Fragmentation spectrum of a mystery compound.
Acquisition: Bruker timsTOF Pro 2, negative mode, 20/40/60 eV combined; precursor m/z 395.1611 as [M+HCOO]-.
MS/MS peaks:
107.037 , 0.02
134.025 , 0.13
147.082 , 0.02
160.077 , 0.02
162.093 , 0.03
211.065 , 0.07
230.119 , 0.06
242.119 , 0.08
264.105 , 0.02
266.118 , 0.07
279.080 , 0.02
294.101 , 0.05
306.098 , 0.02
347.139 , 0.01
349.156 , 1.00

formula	C21H22N2O3
smiles	CC1(C)CN(C(=O)c2cccc(C(=O)NC3CC3)c2)c2ccccc2O1
